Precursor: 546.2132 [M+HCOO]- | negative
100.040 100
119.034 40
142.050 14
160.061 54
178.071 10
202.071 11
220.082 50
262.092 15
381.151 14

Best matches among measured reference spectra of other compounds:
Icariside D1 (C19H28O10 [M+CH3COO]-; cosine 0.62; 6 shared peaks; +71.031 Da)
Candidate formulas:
C28H33F2NO3S (+0.2 ppm), C15H35N9O6S2 (-0.3 ppm), C16H33F6N7S2 (+1.4 ppm), C25H31F4NO5 (+2.3 ppm), C18H35N3O13 (-4.0 ppm); 122 CHNOPSFCl formulas within 5 ppm
Which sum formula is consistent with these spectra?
C18H35N3O13
Product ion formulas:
262.092 C10H16NO7-, 220.082 C8H14NO6-, 202.071 C8H12NO5-, 178.071 C6H12NO5-, 160.061 C6H10NO4-, 142.050 C6H8NO3-, 119.034 C4H7O4-, 100.040 C4H6NO2-
Suggested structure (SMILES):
C1(OC2OC(CO)C(O)C(O)C2N)C(CO)OC(OC2C(CO)OC(O)C(N)C2O)C(N)C1O
Any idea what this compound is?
D-Glucosaminide
Organisms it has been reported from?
Mycosphaerella pinodes
Instrument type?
Orbitrap ID-X
Energy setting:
30% (normalized)
